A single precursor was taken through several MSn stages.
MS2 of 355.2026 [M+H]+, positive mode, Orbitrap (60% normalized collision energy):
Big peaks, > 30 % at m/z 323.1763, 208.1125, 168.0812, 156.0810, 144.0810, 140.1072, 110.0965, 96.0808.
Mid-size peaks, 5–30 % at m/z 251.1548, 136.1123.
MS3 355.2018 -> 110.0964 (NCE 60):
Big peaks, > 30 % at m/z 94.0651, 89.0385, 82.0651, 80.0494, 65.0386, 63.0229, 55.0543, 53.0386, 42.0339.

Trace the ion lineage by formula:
C21H27N2O3+ -(C14H15NO3)-> C7H12N+
Q: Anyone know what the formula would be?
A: C21H26N2O3
Q: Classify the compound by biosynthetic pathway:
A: Alkaloids / Tryptophan alkaloids
Q: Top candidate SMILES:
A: COC(=O)C1=C2Nc3ccccc3C23CCN2CCCC(C(C)O)(C1)C23
Q: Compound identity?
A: Minovincinine
Q: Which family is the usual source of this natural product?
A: Apocynaceae
